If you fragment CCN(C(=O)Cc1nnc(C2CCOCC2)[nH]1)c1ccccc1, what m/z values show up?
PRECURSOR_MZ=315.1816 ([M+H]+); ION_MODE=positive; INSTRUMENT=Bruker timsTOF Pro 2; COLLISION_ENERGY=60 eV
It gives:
strong (>30%): 93.058 [C6H7N+] 94.065 [C6H8N+] 122.072 [C6H8N3+]
medium (5-30%): 68.050 [C4H6N+] 77.039 [C6H5+] 79.055 [C6H7+] 83.048 [C5H7O+] 91.055 [C7H7+] 92.050 [C6H6N+] 106.065 [C7H8N+] 112.076 120.045 [C7H6NO+] 120.081 [C8H10N+] 121.063 135.079
Ion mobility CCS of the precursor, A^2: 181.9
